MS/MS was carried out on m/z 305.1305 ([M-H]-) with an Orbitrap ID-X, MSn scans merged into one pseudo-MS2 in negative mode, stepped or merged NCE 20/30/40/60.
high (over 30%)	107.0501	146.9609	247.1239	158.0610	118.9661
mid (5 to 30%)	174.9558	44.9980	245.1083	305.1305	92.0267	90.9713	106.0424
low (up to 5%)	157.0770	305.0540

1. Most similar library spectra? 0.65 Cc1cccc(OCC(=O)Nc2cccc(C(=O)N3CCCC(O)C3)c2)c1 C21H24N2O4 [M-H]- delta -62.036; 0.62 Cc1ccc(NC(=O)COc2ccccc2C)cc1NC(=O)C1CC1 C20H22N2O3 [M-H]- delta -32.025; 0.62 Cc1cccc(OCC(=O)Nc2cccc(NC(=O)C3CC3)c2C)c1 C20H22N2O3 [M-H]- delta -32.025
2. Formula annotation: C19H18N2O2
3. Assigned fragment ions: 247.1239 C17H15N2-, 245.1083 C17H13N2-, 107.0501 C7H7O-, 106.0424 C7H6O-, 92.0267 C6H4O-
4. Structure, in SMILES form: Cc1cccc(OCC(=O)Nc2cccc3nc(C)ccc23)c1
